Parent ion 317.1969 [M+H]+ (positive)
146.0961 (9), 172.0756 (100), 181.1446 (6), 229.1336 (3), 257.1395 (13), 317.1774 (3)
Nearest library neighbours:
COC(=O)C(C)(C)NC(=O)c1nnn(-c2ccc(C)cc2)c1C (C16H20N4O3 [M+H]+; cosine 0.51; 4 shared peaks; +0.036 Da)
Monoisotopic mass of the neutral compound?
316.1899
Formulas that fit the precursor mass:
C17H32OS2 (+0.5 ppm), C17H24N4O2 (-1.0 ppm), C12H24F4N4O (+3.2 ppm), C14H25FN4O3 (-4.6 ppm); 12 CHNOPSFCl formulas within 5 ppm
Formula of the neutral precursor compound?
C17H24N4O2
Product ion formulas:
257.1395 C14H17N4O+
Identify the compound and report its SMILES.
Cc1ccc(-n2cc(C(=O)NCCCOC(C)C)nn2)cc1C
Which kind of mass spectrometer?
Orbitrap ID-X
Which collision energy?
NCE 30%
